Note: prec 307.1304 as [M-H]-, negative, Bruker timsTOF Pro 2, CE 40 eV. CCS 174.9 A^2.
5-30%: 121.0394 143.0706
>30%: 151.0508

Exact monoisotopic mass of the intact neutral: 308.1372. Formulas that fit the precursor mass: C21H18F2 (+0.1 ppm), C15H20N2O5 (+1.5 ppm), C13H25O6P (-3.9 ppm), C15H29ClS2 (-7.3 ppm), C19H20N2S (+9.6 ppm); 32 CHNOPSFCl formulas within 10 ppm. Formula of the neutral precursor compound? C15H20N2O5. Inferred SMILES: COc1ccnc(C(=O)NCC(C(=O)O)C2CCOCC2)c1.
